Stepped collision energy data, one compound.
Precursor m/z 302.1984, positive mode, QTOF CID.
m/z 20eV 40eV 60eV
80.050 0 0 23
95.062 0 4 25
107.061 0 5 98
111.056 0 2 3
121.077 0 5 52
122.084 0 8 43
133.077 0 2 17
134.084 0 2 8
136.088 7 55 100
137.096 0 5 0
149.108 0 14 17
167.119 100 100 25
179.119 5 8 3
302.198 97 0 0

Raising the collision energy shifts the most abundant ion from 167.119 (C9H15N2O+) to 136.088 (C7H10N3+).
Precursor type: [M+H]+
Main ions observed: 167.119 C9H15N2O+; 149.108 C9H13N2+; 136.088 C7H10N3+; 133.077 C8H9N2+; 122.084 C7H10N2+; 121.077 C7H9N2+; 107.061 C6H7N2+; 95.062 C5H7N2+
Which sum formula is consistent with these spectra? C16H23N5O
Best-matching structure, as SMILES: Cc1cnc(NCC2CCCOC2c2nccn2C)nc1C
